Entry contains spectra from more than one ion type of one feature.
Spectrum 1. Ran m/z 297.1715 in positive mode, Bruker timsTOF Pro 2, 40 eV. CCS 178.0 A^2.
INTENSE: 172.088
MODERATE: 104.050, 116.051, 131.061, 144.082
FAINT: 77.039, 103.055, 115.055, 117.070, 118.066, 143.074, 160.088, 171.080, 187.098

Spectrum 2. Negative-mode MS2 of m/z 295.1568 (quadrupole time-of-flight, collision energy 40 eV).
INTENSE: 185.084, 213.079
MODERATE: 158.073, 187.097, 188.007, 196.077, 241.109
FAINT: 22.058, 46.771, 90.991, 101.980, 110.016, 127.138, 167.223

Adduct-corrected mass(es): 296.1642 from 297.1715 as [M+H]+; 296.1641 from 295.1568 as [M-H]-.
Which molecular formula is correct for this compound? C17H20N4O. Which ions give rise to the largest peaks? from the [M-H]- precursor, 241.109 C13H13N4O-, 213.079 C11H9N4O-, 185.084 C10H9N4-, 158.073 C9H8N3-. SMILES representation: Cc1nc(-c2cccc(CNC(=O)C3CC3C3CC3)c2)n[nH]1.
